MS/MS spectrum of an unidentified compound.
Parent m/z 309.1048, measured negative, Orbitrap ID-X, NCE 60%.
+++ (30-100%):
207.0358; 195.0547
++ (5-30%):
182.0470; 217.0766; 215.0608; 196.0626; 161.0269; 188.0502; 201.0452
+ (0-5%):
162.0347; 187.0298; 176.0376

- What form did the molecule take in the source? [M-H]-
- Neutral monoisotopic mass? 310.1129
- Which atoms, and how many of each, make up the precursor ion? C15H15F2N2O3-
- Anyone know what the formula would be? C15H16F2N2O3
- How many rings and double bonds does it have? 8
- Which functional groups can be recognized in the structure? carboxylic acid; aniline nitrogen; benzene ring; pyridine; aryl fluoride
- Molecular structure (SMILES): O=C(O)c1cn(CC)c2c(F)c(NCCC)c(F)cc2c1=O
